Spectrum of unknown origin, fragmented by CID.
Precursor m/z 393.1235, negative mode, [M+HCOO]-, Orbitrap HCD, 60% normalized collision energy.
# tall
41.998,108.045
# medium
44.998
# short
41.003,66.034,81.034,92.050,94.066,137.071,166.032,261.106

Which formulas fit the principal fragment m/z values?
41.998 CNO-
Elemental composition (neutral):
C16H20N4O3S
Unsaturation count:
9
Annotated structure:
CC(Cc1ccsc1)NC(=O)NCc1cn(C2CC2)c(=O)[nH]c1=O
